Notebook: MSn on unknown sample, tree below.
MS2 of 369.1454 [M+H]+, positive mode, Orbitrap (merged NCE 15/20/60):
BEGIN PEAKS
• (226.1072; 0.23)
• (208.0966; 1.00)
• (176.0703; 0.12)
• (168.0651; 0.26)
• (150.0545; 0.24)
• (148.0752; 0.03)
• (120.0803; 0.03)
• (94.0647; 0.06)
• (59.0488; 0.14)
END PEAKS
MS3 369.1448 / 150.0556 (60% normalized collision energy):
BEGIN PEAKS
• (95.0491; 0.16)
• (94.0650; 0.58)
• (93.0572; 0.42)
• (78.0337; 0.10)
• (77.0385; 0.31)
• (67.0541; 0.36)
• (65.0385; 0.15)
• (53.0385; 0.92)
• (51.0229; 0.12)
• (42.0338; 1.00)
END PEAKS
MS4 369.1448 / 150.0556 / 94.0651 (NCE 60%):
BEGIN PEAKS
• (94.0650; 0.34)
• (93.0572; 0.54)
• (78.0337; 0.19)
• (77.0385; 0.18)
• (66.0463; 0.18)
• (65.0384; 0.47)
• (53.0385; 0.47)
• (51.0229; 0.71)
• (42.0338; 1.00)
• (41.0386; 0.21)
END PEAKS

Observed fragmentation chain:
C20H21N2O5+, minus C12H13NO3 gives C8H8NO2+, minus C2O2 gives C6H8N+
What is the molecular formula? C20H20N2O5. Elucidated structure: COCCn1c(C)cc(C)c(C(=O)Nc2ccc3occc(=O)c3c2)c1=O.
